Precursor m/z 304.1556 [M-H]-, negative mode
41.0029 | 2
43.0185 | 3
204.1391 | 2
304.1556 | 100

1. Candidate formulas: C17H23NO4 (+0.6 ppm), C12H24ClN5O2 (+3.4 ppm), C11H24N5O3P (+3.9 ppm), C12H23F4NO3 (+4.8 ppm); 9 CHNOPSFCl formulas within 5 ppm
2. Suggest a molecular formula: C17H23NO4
3. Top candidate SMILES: CCCN(Cc1ccc(C)cc1)C(=O)C1CCC(C(=O)O)O1
4. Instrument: Orbitrap ID-X
5. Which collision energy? NCE 20
